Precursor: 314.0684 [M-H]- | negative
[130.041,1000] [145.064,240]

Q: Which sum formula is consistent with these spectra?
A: C16H14ClN3O2
Q: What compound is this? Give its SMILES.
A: Cc1cc(C(=O)O)c2c(C)nn(Cc3ccc(Cl)cc3)c2n1
Q: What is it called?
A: 1-[(4-chlorophenyl)methyl]-3,6-dimethyl-1H-pyrazolo[3,4-b]pyridine-4-carboxylic acid
Q: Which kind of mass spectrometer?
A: Bruker timsTOF Pro 2
Q: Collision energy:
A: 60 eV
Q: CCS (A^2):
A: 192.1
